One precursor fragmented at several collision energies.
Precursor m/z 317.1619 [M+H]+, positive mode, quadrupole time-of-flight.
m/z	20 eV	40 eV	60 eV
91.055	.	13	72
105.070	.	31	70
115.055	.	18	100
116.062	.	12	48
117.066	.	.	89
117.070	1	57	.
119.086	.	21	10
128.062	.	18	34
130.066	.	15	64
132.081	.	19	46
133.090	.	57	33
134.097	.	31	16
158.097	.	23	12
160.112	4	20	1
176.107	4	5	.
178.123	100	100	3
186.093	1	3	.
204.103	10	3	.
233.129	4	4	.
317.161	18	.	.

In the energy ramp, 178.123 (C11H16NO+) starts as the base peak and 115.055 (C9H7+) ends as it.
1. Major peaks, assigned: 204.103 C12H14NO2+, 178.123 C11H16NO+, 160.112 C11H14N+, 158.097 C11H12N+, 134.097 C9H12N+, 133.090 C9H11N+, 132.081 C9H10N+, 130.066 C9H8N+
2. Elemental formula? C16H20N4O3
3. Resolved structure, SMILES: C(=O)(NCc1nonc1C)N1CCOC(c2ccccc2C)C1
